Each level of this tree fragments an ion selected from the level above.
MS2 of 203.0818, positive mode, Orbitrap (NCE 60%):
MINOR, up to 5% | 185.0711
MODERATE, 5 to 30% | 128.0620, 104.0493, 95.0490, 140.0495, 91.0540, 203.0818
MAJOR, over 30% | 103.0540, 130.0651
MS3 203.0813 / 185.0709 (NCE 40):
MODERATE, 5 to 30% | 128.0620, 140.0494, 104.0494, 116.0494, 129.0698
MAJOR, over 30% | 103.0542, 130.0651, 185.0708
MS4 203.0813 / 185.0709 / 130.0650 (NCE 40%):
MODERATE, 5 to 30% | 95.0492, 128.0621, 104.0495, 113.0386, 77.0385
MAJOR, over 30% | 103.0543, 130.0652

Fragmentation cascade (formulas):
C11H11N2O2+, minus H2O gives C11H9N2O+, minus C2HNO gives C9H8N+
{"adduct": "[M+H]+", "formula": "C11H10N2O2", "smiles": "Cc1c(-c2ccccc2)n[nH]c1C(=O)O"}
